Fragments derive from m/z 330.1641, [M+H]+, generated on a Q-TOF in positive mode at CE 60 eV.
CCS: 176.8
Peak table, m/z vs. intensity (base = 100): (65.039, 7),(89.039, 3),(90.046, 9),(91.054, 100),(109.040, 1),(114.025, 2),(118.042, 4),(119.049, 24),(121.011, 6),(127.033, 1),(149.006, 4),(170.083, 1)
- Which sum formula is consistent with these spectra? C18H23N3OS
- Molecular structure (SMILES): CC1CCN(C(=O)c2cccc(CSc3nccn3C)c2)CC1
- Give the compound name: 4-methyl-1-(3-{[(1-methyl-1H-imidazol-2-yl)sulfanyl]methyl}benzoyl)piperidine
